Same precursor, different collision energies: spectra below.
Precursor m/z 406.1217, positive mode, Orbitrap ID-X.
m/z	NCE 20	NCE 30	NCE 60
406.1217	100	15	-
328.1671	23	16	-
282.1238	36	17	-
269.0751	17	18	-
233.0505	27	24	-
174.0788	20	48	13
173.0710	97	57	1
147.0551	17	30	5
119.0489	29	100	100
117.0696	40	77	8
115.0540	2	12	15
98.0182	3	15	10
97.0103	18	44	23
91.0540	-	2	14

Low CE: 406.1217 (C22H20N3O3S+) most intense. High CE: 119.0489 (C8H7O+) most intense.
1. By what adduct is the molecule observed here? [M+H]+
2. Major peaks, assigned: 282.1238 C16H16N3O2+, 233.0505 C12H11NO2S+, 174.0788 C10H10N2O+, 173.0710 C10H9N2O+, 147.0551 C8H7N2O+, 119.0489 C8H7O+, 98.0182 C5H6S+, 97.0103 C5H5S+
3. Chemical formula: C22H19N3O3S
4. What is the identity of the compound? N-(4-{[5-(2-METHYLPHENYL)-1,3,4-OXADIAZOL-2-YL]METHOXY}PHENYL)-2-(THIOPHEN-2-YL)ACETAMIDE
5. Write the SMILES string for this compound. Cc1ccccc1-c1nnc(COc2ccc(NC(=O)Cc3cccs3)cc2)o1
